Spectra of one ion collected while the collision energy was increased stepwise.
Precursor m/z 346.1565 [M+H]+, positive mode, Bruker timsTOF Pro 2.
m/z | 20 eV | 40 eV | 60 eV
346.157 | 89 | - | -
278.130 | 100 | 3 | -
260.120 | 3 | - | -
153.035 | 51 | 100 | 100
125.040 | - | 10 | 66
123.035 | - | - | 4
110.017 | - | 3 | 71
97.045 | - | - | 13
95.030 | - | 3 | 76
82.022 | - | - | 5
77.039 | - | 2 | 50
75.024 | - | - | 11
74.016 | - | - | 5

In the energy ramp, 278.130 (C14H17FN3O2+) starts as the base peak and 153.035 (C8H6FO2+) ends as it.
1. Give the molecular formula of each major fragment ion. 278.130 C14H17FN3O2+, 153.035 C8H6FO2+, 125.040 C7H6FO+, 97.045 C6H6F+, 95.030 C6H4F+, 77.039 C6H5+
2. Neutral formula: C18H20FN3O3
3. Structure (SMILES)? COc1cccc(C(=O)N2CCCC(c3noc(C4CC4)n3)C2)c1F
